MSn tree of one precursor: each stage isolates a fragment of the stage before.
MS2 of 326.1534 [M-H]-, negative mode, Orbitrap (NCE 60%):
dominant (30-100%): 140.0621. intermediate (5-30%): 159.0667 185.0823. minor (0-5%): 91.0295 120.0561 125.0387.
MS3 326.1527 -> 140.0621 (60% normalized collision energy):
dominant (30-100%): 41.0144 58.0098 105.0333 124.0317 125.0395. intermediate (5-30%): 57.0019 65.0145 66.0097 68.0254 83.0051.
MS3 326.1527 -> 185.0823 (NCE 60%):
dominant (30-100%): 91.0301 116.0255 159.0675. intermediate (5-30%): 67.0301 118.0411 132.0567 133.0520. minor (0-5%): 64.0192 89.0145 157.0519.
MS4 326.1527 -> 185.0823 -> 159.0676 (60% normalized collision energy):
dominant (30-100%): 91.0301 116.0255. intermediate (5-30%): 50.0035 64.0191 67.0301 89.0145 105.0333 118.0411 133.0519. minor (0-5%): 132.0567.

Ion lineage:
C16H17FN7- -(C10H10N4)-> C6H7FN3-
C16H17FN7- -(C6H8FN3)-> C10H9N4- -(C2H2)-> C8H7N4-
Formula: C16H18FN7
Smiles: CCc1ncnc(N2CCN(c3ncnc4cc[nH]c34)CC2)c1F
